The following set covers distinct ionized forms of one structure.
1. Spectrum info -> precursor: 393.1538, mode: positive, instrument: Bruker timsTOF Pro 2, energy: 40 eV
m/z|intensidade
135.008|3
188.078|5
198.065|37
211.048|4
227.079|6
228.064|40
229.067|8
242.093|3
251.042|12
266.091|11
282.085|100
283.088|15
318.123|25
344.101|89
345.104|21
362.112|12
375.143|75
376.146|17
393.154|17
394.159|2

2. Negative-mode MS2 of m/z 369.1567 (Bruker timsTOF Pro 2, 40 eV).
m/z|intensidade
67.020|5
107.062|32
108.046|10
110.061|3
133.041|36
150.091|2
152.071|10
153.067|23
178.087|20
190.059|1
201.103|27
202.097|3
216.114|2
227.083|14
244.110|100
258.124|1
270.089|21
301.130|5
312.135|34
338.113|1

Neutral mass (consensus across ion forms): 370.1646 from 393.1538 as [M+Na]+, 370.1640 from 369.1567 as [M-H]-
Formula: C19H22N4O4
Fragments: from the [M-H]- precursor, 312.135 C17H18N3O3-, 244.110 C13H14N3O2-, 201.103 C12H13N2O-, 133.041 C7H5N2O-, 107.062 C6H7N2-
Smiles: CNC(=O)Nc1cccc(NC(=O)C2CCCCN2C(=O)c2ccco2)c1
Name: 1-(furan-2-carbonyl)-N-{3-[(methylcarbamoyl)amino]phenyl}piperidine-2-carboxamide
